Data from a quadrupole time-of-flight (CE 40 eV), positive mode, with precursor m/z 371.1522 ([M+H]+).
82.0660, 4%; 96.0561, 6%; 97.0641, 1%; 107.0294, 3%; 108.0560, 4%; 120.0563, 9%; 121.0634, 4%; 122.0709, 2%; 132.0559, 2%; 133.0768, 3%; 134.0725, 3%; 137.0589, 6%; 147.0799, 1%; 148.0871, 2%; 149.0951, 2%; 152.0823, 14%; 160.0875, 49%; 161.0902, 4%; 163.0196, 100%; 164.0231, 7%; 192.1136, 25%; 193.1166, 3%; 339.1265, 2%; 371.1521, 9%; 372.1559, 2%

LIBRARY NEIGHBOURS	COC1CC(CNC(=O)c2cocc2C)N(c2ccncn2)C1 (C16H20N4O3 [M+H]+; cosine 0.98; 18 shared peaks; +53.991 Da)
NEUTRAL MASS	370.1441
FORMULA	C19H19FN4O3
FRAGMENTS	192.1136 C10H14N3O+, 163.0196 C9H4FO2+, 160.0875 C9H10N3+, 152.0823 C7H10N3O+, 96.0561 C4H6N3+
SMILES	COC1CC(CNC(=O)c2coc3cc(F)ccc23)N(c2ccncn2)C1
